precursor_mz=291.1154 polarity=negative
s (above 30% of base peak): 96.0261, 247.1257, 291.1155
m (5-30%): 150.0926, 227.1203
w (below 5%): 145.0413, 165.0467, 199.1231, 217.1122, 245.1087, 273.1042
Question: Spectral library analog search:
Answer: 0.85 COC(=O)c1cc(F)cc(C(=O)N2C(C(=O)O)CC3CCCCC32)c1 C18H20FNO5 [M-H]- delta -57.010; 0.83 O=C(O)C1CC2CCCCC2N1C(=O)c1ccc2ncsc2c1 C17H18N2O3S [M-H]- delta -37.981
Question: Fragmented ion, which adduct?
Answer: [M-H]-
Question: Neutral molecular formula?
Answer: C15H17FN2O3
Question: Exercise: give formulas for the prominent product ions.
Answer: 247.1257 C14H16FN2O-, 150.0926 C9H12NO-, 145.0413 C8H5N2O-, 96.0261 C5H3FN-
Question: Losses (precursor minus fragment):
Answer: CO2 (carbon dioxide) to 247.1257
Question: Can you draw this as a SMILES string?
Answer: O=C(O)C1CC2CCCCC2N1C(=O)c1cncc(F)c1
Question: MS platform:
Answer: Bruker timsTOF Pro 2
Question: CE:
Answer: 20 eV
Question: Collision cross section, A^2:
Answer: 166.4
